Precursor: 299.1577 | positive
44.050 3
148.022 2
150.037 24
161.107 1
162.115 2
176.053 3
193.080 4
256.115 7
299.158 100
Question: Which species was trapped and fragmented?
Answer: [M+H]+
Question: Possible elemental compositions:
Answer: C12H21F3N2O3 (0.0 ppm), C18H22N2S (+0.2 ppm), C8H20F2N8S (+1.5 ppm), C10H26N4O2S2 (+2.4 ppm); 12 CHNOPSFCl formulas within 5 ppm
Question: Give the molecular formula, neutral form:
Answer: C18H22N2S
Question: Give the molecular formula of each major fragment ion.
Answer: 256.115 C16H18NS+; 193.080 C10H13N2S+; 150.037 C8H8NS+
Question: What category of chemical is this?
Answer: Piperazines
Question: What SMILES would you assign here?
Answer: Cc1ccc(Sc2ccccc2N2CCNCC2)c(C)c1
Question: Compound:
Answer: Vortioxetine
Question: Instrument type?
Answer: Orbitrap ID-X
Question: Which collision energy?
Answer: 20% (normalized)
